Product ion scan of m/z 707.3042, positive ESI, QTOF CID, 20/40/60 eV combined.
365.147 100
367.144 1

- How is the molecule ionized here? [2M+Na]+
- What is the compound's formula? C19H22N2O4
- Give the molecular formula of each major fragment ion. 365.147 C19H22N2NaO4+
